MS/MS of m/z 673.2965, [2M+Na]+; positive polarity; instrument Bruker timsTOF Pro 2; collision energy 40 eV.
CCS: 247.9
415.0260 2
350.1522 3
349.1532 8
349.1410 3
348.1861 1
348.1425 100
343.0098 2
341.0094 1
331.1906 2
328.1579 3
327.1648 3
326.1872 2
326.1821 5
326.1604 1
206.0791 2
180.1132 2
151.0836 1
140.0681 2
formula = C17H19N5O2
fragments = 348.1425 C17H19N5NaO2+
smiles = n1nc(CN2CCOC(Cn3cccn3)C2)oc1-c1ccccc1
name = 4-[(5-phenyl-1,3,4-oxadiazol-2-yl)methyl]-2-[(1H-pyrazol-1-yl)methyl]morpholine
